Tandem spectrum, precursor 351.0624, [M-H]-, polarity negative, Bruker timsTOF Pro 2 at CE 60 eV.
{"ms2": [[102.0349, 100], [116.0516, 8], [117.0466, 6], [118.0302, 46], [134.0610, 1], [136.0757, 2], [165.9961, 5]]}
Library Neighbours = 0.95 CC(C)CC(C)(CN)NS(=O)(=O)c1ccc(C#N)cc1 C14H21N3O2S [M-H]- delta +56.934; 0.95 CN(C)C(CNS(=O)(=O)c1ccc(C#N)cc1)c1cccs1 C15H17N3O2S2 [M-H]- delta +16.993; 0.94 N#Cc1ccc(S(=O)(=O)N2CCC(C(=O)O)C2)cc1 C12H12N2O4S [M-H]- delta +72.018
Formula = C16H14F2N2O3S
Rdbe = 10
Smiles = CC(NS(=O)(=O)c1ccc(C#N)cc1)c1cccc(OC(F)F)c1
